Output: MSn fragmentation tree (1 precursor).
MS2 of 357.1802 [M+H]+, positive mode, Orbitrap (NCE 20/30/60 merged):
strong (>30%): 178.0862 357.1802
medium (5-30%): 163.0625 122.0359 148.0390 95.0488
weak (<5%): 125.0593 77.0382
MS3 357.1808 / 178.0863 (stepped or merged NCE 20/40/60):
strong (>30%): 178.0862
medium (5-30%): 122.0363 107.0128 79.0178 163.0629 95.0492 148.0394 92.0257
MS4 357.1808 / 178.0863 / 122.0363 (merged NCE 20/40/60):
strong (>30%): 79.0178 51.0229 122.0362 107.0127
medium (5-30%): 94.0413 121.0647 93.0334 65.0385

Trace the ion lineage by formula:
C20H25N2O4+, minus C10H13NO2 gives C10H12NO2+, minus C3H6N gives C7H6O2+
Elemental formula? C20H24N2O4. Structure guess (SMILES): COc1ccc(C(C)=NN=C(C)c2ccc(OC)cc2OC)c(OC)c1.
